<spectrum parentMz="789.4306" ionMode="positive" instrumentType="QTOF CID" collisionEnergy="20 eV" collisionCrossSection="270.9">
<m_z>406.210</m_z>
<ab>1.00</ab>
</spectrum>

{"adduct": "[2M+Na]+", "formula": "C22H29N3O3"}
